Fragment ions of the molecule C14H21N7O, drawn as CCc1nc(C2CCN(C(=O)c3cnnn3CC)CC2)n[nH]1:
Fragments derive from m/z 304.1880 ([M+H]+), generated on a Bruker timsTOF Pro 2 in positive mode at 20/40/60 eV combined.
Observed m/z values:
# s, > 30 %
304.188
# m, 5–30 %
82.066, 98.072, 124.088, 136.087, 150.103, 164.119, 179.130, 181.146, 207.125, 231.125, 276.183
# w, ≤ 5 %
138.103, 148.088, 151.099, 193.146
